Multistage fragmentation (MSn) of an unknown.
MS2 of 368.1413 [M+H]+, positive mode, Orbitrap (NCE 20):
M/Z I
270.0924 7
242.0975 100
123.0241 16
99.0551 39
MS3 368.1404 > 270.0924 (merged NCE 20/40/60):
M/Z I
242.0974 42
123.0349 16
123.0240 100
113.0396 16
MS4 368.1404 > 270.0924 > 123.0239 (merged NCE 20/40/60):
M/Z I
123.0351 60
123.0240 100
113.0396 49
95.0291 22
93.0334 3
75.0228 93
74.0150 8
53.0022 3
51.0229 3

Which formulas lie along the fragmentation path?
C20H19FN3O3+ -(C4H6N2O)-> C16H13FNO2+ -(C9H9NO)-> C7H4FO+
FORMULA	C20H18FN3O3
SMILES	Fc1cccc(C(=O)NC(Cc2ccccc2)C(=O)Nc2cc(C)on2)c1
